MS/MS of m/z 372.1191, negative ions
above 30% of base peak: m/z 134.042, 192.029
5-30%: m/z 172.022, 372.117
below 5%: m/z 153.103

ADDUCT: [M-H]-
NEUTRAL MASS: 373.1260
FORMULA: C19H20FN3O2S
SMILES: c1cccc(F)c1Cc1ncc(C(=O)N2CCCC2C(=O)NC2CC2)s1
NAME: N-cyclopropyl-1-{2-[(2-fluorophenyl)methyl]-1,3-thiazole-5-carbonyl}pyrrolidine-2-carboxamide
INSTRUMENT: Bruker timsTOF Pro 2
COLLISION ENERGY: 20/40/60 eV combined
CCS: 194.3
